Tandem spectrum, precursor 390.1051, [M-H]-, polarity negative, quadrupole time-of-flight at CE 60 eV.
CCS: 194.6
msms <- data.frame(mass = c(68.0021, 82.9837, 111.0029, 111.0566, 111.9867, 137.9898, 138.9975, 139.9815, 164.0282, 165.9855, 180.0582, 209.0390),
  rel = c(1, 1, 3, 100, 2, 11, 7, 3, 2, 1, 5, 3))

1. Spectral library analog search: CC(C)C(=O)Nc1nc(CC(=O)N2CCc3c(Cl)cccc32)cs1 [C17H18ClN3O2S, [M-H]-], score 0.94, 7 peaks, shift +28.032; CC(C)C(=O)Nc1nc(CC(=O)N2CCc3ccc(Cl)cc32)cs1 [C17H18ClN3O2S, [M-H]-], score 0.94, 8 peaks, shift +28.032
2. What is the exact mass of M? 391.1121
3. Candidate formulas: C19H22ClN3O2S (+0.6 ppm), C13H23F2NO8S (+2.9 ppm), C11H21Cl2F2N7O2 (+5.6 ppm), C21H20ClF2NO2 (-6.9 ppm); 141 CHNOPSFCl formulas within 10 ppm
4. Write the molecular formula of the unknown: C19H22ClN3O2S
5. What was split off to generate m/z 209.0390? C10H12ClN
6. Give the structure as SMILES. CC(C)C(=O)Nc1nc(CC(=O)N2CC(C)(C)c3c(Cl)cccc32)cs1
